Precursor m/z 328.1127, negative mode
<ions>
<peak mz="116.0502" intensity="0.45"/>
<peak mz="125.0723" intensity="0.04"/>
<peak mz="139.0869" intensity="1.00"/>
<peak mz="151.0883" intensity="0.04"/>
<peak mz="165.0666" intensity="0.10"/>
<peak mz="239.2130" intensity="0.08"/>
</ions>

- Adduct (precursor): [M-H]-
- Calculate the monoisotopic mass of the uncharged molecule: 329.1198
- Which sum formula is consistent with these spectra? C17H19N3O2S
- Annotate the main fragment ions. 165.0666 C8H9N2O2-; 139.0869 C7H11N2O-; 116.0502 C8H6N-
- Which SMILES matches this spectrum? C1SCN(C(=O)c2c[nH]c3ccccc23)C1C(=O)NCC1CC1
- Instrument: Bruker timsTOF Pro 2
- Energy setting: 40 eV
- Collision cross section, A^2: 184.1
